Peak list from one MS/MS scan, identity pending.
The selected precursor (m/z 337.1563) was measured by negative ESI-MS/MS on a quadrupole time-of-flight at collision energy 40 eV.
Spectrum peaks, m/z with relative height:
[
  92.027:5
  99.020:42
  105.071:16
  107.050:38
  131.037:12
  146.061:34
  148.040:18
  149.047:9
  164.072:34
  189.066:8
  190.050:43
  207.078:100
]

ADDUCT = [M-H]-
FORMULA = C20H22N2O3
SMILES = N(C(=O)CNC(=O)c1cccc(OC)c1)C1(C)Cc2ccccc2C1
NAME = 2-[(3-methoxyphenyl)formamido]-N-(2-methyl-2,3-dihydro-1H-inden-2-yl)acetamide
